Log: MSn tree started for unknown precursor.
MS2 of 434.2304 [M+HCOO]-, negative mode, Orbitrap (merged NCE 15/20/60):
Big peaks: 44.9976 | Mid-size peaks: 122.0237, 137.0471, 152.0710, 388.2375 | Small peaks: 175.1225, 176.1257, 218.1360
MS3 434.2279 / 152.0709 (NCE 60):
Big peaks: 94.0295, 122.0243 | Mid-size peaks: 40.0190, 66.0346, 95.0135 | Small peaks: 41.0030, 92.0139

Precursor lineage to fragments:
C22H32N3O6-, minus C14H22N2O4 gives C8H10NO2-
- From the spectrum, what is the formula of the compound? C21H31N3O4
- Assigned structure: COc1cccc(NC(=O)NC2CC3CCC(C2)N3C2CCOCC2)c1OC
